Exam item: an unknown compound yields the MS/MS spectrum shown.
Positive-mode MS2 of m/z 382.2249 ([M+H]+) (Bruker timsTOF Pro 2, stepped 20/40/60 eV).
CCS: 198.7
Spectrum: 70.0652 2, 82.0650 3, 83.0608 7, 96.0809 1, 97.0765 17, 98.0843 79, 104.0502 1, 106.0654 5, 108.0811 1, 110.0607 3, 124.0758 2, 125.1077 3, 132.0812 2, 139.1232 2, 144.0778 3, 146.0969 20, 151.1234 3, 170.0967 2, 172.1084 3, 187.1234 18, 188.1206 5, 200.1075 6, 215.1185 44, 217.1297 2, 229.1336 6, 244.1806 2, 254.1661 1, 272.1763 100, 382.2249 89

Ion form [M+H]+; neutral M computed as 382.2249 - 1.0073 = 381.2176.
Considering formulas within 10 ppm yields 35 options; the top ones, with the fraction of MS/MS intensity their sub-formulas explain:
C18H28FN5O3 0.0 ppm, 98%
C19H32N3O3P -1.3 ppm, 96%
C21H27N5O2 +3.0 ppm, 96%
Equal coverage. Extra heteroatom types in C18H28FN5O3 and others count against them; C21H27N5O2 stands (+3.0 ppm, RDBE 11).
Main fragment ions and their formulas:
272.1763 C16H22N3O+, loss of C5H6N2O
215.1185 C13H15N2O+, loss of C8H13N3O
187.1234 C12H15N2+, loss of C9H13N3O2
146.0969 C10H12N+, loss of C11H16N4O2
98.0843 C5H10N2+, loss of C16H18N3O2
97.0765 C5H9N2+, loss of C16H19N3O2
83.0608 C4H7N2+, loss of C17H21N3O2
Identified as 3-{4-[(5-cyclopropyl-1,3,4-oxadiazol-2-yl)methyl]piperazin-1-yl}-1-phenylpiperidin-2-one (C21H27N5O2); SMILES: O=C1C(N2CCN(Cc3nnc(C4CC4)o3)CC2)CCCN1c1ccccc1
Because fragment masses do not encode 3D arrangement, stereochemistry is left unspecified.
